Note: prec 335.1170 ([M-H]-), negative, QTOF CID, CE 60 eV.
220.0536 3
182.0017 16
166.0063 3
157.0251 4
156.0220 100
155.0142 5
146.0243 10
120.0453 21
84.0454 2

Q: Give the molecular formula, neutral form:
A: C17H21ClN2O3
Q: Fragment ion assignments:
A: 182.0017 C8H5ClNO2-, 156.0220 C7H7ClNO-, 120.0453 C7H6NO-
Q: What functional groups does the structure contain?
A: amide; phenol; benzene ring; piperidine; aryl chloride
Q: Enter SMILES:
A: Cc1cc(Cl)cc(NC(=O)C2CCCN(C(=O)C3CC3)C2)c1O
